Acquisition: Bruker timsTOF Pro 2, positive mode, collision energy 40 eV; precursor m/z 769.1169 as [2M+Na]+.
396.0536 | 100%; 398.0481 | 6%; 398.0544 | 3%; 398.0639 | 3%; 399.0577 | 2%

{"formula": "C16H12FN5O3S", "rdbe": "13"}
